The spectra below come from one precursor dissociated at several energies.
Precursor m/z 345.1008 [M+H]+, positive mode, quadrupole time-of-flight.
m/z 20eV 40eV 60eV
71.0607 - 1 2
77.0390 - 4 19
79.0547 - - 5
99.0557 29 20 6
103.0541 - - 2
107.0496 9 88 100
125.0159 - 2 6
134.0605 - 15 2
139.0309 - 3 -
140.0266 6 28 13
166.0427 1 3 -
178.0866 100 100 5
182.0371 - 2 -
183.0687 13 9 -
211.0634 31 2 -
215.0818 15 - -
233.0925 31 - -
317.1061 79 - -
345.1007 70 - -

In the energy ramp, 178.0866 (C10H12NO2+) starts as the base peak and 107.0496 (C7H7O+) ends as it.
Fragments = 317.1061 C17H18ClN2O2+; 233.0925 C12H13N2O3+; 215.0818 C12H11N2O2+; 211.0634 C10H12ClN2O+; 183.0687 C9H12ClN2+; 178.0866 C10H12NO2+; 140.0266 C7H7ClN+; 134.0605 C8H8NO+
Formula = C18H17ClN2O3
Smiles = O=C1NCCN(C(=O)Cc2cccc(O)c2)C1c1ccccc1Cl
